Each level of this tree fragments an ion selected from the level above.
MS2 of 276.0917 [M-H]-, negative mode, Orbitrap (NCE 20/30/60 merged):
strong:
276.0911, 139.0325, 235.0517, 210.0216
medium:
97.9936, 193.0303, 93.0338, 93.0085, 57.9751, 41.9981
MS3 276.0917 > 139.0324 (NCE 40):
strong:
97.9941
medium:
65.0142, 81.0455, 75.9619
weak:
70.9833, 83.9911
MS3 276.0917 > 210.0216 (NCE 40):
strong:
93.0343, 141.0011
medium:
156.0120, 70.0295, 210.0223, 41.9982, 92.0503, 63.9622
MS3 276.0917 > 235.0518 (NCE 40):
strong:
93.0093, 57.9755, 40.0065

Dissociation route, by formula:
C12H14N5OS- -(C3H5)-> C9H9N5OS-
{"formula": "C12H15N5OS", "smiles": "Cn1nccc1CNC(=O)c1cnc(NC2CC2)s1"}
